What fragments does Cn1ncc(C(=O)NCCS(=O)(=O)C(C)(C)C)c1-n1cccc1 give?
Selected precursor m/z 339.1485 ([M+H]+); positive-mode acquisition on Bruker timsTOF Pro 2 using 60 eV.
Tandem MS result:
strong (>30%): 174.067 119.061
medium (5-30%): 159.043 105.045 104.050 103.042 93.045 92.050
Collision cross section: 176.3
